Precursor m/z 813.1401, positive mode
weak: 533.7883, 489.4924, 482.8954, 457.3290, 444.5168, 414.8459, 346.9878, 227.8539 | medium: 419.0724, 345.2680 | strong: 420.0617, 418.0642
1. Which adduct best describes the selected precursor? [2M+Na]+
2. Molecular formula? C16H19BrFN5O
3. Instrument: Bruker timsTOF Pro 2
4. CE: 60 eV
5. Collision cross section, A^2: 272.6
